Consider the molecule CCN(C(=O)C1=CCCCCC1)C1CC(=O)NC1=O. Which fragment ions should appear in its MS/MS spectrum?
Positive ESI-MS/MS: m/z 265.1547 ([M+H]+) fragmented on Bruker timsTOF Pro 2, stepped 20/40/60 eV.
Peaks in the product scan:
tall, 30-100%	95.0857 [C7H11+] 143.0824 [C6H11N2O2+]
medium, 5-30%	67.0539 [C5H7+] 93.0694 [C7H9+] 98.0606 [C5H8NO+] 115.0871 [C5H11N2O+] 265.1564 [C14H21N2O3+]
CCS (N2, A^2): 159.7
